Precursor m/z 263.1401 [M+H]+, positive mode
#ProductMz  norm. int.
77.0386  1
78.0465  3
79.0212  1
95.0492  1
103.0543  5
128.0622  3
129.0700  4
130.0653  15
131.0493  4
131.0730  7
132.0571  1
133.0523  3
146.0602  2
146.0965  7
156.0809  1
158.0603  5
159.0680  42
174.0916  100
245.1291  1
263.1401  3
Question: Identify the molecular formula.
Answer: C14H18N2O3
Question: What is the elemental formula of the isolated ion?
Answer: C14H19N2O3+
Question: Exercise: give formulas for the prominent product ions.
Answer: 174.0916 C11H12NO+; 159.0680 C10H9NO+; 146.0965 C10H12N+; 131.0730 C9H9N+; 130.0653 C9H8N+
Question: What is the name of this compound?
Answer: SPR inhibitor 3
Question: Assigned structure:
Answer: Oc1ccc2[nH]c(C)c(CCNC(=O)COC)c2c1
Question: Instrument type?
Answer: Orbitrap ID-X, MSn scans merged into one pseudo-MS2
Question: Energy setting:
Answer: merged NCE 15/20/40/60
